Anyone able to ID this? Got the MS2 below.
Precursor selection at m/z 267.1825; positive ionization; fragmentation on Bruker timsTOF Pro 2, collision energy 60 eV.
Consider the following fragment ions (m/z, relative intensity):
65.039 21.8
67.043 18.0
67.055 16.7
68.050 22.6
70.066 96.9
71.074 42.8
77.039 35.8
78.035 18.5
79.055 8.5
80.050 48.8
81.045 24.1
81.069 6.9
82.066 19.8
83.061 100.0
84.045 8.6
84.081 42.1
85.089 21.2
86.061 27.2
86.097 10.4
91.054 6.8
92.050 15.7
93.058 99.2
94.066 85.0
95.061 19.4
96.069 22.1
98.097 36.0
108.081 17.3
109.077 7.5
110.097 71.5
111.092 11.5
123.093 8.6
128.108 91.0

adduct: [M+H]+
neutral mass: 266.1743
precursor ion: C13H23N4O2+
fragments: 128.108 C7H14NO+, 93.058 C6H7N+, 70.066 C4H8N+
formula: C13H22N4O2
rdbe: 5
groups: tertiary amine; morpholine
smiles: CC1CN(Cc2cn(C3CCOC3)nn2)CC(C)O1
